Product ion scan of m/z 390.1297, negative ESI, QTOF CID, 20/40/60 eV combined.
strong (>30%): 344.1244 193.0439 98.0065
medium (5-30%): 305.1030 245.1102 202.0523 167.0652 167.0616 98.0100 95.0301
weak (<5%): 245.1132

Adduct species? [M+HCOO]-
List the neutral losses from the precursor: CH2O2 (formic acid from the adduct) to 344.1244
Which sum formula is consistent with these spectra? C18H20FN3OS
Any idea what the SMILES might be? c1(C(NC(=O)NC2(c3cccc(F)c3)CC2)C2CC2)nc(C)cs1
